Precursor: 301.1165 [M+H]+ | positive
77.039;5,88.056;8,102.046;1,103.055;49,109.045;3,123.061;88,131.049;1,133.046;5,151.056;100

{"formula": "C14H15F3N2O2", "smiles": "c12cc(F)ccc1OCCC2NC(=O)NC1CC(F)(F)C1", "instrument": "Bruker timsTOF Pro 2", "collision_energy": "40 eV", "ccs": "165.5"}
